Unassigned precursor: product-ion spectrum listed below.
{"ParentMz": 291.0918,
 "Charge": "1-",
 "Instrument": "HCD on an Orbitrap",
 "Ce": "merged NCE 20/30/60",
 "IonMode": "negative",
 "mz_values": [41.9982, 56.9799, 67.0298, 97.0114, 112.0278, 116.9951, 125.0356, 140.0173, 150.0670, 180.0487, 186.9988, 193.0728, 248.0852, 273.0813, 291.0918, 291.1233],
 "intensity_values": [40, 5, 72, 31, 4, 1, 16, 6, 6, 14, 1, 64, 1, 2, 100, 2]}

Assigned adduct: [M-H]-. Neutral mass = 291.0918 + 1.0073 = 292.0991 Da.
Considering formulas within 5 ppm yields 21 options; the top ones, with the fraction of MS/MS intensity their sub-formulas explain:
C13H16N4O2S -1.1 ppm, 97%
C10H14F2N4O4 +2.6 ppm, 77%
C8H16F4N4OS +3.4 ppm, 60%
C15H17ClN2O2 +4.2 ppm, 51%
Fragment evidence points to C13H16N4O2S; deviation -1.1 ppm, 8 rings plus double bonds.
Fragment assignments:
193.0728 C8H9N4O2-, loss of C5H6S
125.0356 C5H5N2O2-, loss of C8H10N2S
97.0114 C5H5S-, loss of C8H10N4O2
67.0298 C3H3N2-, loss of C10H12N2O2S
41.9982 CNO-, loss of C12H15N3OS; cyanate
Fragment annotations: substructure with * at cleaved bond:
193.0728 *C(=O)NC(C)(Cn1cccn1)C(N)=O
125.0356 *CC(C)(NC(*)=O)C(N)=O
97.0114 *c1cc(C)cs1
67.0298 *n1cccn1
So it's Cc1csc(C(=O)NC(C)(Cn2cccn2)C(N)=O)c1, which fits C13H16N4O2S.
